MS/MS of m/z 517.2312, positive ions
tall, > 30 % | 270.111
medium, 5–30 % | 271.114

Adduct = [2M+Na]+
Formula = C14H17NO3
Precursor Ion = C28H34N2NaO6+
Fragments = 270.111 C14H17NNaO3+
Instrument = Bruker timsTOF Pro 2
Collision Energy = 20/40/60 eV combined
Ccs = 285.0
